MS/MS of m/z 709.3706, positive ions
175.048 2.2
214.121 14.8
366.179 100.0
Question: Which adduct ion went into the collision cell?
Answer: [2M+Na]+
Question: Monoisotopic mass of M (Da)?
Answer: 343.1896
Question: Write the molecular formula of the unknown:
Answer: C19H25N3O3
Question: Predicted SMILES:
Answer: CCc1cc(CNC(=O)N(CCO)C2CCCc3ccccc32)on1
Question: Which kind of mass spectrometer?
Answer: Bruker timsTOF Pro 2
Question: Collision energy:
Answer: stepped 20/40/60 eV
Question: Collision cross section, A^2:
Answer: 260.0
